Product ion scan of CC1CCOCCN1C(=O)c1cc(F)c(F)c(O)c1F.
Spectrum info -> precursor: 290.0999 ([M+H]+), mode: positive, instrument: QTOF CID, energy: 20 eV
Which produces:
116.1078|0.02, 175.0007|0.31, 218.0429|1.00, 219.0265|0.03, 236.0538|0.23, 290.1002|0.31
